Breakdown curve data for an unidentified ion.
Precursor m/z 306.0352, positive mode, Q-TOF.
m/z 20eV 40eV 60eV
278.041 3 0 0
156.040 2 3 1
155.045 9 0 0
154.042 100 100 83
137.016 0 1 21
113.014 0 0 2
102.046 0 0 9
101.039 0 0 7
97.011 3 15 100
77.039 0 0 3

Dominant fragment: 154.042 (C8H9ClN+) at low energy, 97.011 (C5H5S+) at high energy.
Precursor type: [M+H-NH3]+. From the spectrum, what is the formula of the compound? C15H15ClN2O2S. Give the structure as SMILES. CC(NC(=O)Cc1cccs1)(C(N)=O)c1cccc(Cl)c1.
